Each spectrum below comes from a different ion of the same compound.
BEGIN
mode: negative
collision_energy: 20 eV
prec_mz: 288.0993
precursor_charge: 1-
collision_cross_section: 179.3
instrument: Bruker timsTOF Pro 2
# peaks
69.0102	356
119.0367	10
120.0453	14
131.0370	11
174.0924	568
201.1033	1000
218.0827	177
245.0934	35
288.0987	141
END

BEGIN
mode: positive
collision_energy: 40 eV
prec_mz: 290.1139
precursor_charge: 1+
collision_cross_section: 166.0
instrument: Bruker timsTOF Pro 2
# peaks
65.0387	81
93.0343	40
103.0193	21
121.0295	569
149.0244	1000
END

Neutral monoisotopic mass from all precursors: 289.1066 from 288.0993 as [M-H]-; 289.1066 from 290.1139 as [M+H]+.
Question: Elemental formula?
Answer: C14H15N3O4
Question: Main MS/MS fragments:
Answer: from the [M+H]+ precursor, 149.0244 C8H5O3+; 121.0295 C7H5O2+; 93.0343 C6H5O+
Question: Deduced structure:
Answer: CC(C)C(NC(=O)c1ccc(C(=O)O)cc1)c1ncon1
